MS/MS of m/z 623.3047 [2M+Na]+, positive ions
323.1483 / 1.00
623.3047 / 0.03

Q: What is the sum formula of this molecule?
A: C16H20N4O2
Q: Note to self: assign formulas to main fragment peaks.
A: 323.1483 C16H20N4NaO2+
Q: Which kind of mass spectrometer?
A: Bruker timsTOF Pro 2
Q: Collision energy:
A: 20 eV
Q: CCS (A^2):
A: 255.0
